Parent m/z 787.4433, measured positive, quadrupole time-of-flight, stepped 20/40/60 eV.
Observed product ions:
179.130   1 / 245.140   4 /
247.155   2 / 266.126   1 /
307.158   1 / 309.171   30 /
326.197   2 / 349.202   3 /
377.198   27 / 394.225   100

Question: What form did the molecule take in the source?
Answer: [2M+H]+
Question: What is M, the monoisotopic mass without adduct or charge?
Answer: 393.2165
Question: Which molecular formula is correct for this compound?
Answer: C22H27N5O2
Question: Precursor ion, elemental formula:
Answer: C44H55N10O4+
Question: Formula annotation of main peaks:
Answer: 394.225 C22H28N5O2+, 377.198 C22H25N4O2+, 349.202 C21H25N4O+, 309.171 C18H21N4O+, 245.140 C13H17N4O+
Question: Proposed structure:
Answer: Cc1ccccc1C(N)C(=O)Nc1ccc(N2CCN(C(=O)C3CC3)CC2)nc1
